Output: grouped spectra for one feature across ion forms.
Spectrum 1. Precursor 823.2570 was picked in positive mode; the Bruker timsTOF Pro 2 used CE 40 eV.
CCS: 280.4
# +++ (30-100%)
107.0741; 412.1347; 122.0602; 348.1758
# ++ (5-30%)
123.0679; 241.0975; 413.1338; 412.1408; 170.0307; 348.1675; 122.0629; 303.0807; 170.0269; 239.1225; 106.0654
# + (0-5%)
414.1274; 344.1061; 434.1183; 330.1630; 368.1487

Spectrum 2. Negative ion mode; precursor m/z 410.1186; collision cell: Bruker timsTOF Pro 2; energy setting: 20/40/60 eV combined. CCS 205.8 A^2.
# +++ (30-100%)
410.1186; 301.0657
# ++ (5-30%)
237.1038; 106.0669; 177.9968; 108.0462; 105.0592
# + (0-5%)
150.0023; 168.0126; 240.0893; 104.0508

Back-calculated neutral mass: 411.1249 from 823.2570 as [2M+H]+, 411.1259 from 410.1186 as [M-H]-.
Formula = C21H21N3O4S
Fragments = from the [2M+H]+ precursor, 344.1061 C17H18N3O3S+, 241.0975 C14H13N2O2+, 170.0269 C7H8NO2S+, 107.0741 C7H9N+, 106.0654 C7H8N+
Smiles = Cc1cccc(NS(=O)(=O)c2cc(NC(=O)c3cc(C4CC4)on3)ccc2C)c1
